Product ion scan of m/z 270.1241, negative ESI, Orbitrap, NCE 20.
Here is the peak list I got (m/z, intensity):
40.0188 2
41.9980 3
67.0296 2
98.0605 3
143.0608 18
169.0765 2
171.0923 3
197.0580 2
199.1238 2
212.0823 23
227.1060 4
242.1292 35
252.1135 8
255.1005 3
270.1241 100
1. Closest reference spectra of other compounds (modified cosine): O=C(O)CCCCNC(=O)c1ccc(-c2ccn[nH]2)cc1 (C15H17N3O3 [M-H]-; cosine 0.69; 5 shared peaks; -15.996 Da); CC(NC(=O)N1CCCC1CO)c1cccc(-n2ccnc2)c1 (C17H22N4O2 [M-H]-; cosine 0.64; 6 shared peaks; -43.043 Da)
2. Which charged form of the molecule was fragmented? [M-H]-
3. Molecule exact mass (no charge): 271.1321
4. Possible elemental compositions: C7H21N5O4S (-0.2 ppm), C10H18ClN7 (+0.6 ppm), C10H17F4N3O (+2.2 ppm), C15H17N3O2 (-2.6 ppm), C8H22FN5S2 (+4.8 ppm); 8 CHNOPSFCl formulas within 5 ppm
5. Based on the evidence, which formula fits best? C15H17N3O2
6. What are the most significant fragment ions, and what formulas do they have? 242.1292 C14H16N3O-; 212.0823 C12H10N3O-; 143.0608 C9H7N2-
7. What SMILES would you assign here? CC(NC(=O)C1(O)CC1)c1ccc(-n2ccnc2)cc1
